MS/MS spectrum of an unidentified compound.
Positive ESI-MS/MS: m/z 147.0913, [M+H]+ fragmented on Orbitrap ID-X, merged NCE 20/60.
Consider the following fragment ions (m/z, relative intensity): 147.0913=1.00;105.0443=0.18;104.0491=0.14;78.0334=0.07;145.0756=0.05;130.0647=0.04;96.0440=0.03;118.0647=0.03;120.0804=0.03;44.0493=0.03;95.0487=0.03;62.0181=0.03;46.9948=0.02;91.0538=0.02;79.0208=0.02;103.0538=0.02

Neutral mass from [M+H]+: 147.0913 - 1.0073 = 146.0840 Da.
With 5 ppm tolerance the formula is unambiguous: C9H10N2 (-2.6 ppm, RDBE 6).
Formulas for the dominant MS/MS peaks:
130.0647 C9H8N+, loss of ammonia (H3N)
118.0647 C8H8N+, loss of CH3N
105.0443 C6H5N2+, loss of C3H6
104.0491 C7H6N+, loss of C2H5N
78.0334 C5H4N+, loss of C4H7N
NP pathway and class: Alkaloids > Nicotinic acid alkaloids > Pyridine alkaloids
What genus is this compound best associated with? Nicotiana
Verdict: Myosmine, formula C9H10N2, SMILES c1cncc(C2=NCCC2)c1.
